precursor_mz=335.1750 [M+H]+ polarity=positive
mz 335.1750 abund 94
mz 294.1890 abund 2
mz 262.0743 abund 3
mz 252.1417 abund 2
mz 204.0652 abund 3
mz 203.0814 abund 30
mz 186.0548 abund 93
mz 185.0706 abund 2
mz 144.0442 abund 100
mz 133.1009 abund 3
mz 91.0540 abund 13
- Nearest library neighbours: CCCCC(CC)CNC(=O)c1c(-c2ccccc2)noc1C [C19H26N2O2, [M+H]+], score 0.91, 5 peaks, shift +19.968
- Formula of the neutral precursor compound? C21H22N2O2
- Any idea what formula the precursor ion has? C21H23N2O2+
- Which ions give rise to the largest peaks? 203.0814 C11H11N2O2+; 186.0548 C11H8NO2+; 144.0442 C9H6NO+; 91.0540 C7H7+
- Loss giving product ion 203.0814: C10H12
- Enter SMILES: Cc1onc(-c2ccccc2)c1C(=O)NC(C)CCc1ccccc1
- Instrument: Orbitrap ID-X
- Energy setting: 20% (normalized)
